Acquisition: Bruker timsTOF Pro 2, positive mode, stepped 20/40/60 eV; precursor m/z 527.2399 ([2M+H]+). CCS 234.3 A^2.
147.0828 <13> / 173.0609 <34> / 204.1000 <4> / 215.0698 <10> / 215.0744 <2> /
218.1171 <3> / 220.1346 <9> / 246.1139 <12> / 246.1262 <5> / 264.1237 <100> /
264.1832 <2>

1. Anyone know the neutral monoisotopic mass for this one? 263.1158
2. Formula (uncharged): C14H17NO4
3. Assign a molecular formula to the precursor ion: C28H35N2O8+
4. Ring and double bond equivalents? 7
5. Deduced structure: COc1ccc(C2C(C(=O)O)CCC(=O)N2C)cc1
